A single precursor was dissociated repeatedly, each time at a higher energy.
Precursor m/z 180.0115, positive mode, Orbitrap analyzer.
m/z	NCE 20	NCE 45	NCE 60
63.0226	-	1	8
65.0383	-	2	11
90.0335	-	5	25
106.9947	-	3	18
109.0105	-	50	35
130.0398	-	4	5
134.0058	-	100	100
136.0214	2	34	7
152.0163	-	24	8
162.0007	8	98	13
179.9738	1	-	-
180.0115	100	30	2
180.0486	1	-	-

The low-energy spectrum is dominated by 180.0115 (C8H6NO2S+), the high-energy spectrum by 134.0058 (C7H4NS+).
Q: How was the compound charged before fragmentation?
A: [M+H]+
Q: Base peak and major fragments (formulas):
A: 162.0007 C8H4NOS+, 152.0163 C7H6NOS+, 136.0214 C7H6NS+, 134.0058 C7H4NS+
Q: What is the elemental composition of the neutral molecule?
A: C8H5NO2S
Q: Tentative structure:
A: O=C(O)c1cccc2cnsc12
Q: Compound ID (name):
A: Benzo[d]isothiazole-7-carboxylic acid
